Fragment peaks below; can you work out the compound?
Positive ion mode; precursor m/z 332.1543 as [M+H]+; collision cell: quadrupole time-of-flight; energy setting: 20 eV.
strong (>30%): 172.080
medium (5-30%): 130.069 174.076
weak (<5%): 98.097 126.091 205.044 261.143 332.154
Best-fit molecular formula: C16H21N5OS. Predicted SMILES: Cc1cccc(-n2nnnc2SCC(=O)N2CCCCCC2)c1.
